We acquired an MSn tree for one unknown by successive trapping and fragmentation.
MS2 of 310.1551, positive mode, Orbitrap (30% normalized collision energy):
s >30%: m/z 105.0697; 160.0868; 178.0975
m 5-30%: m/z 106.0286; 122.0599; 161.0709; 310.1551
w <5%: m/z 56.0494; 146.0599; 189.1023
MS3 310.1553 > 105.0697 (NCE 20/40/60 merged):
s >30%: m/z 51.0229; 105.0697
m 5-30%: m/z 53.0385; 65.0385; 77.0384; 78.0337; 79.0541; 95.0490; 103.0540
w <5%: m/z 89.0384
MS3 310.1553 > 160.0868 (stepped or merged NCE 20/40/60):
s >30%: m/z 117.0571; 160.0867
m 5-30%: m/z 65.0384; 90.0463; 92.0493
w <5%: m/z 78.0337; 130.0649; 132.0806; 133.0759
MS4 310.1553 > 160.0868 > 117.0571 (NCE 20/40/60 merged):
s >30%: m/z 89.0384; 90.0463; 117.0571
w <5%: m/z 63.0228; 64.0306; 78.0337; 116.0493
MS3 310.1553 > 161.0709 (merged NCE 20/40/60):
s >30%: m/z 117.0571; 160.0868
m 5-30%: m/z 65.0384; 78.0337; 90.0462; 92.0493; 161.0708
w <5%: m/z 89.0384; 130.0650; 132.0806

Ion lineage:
C18H20N3O2+ -(C10H11N3O2)-> C8H9+
C18H20N3O2+ -(C9H10O2)-> C9H10N3+ -(CH3N2)-> C8H7N+
C18H20N3O2+ -(C9H11NO)-> C9H9N2O+
1. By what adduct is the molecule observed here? [M+H]+
2. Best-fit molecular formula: C18H19N3O2
3. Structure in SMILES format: CC1=NN(C(=O)Cc2ccc(C)cc2)C(O)(c2cccnc2)C1
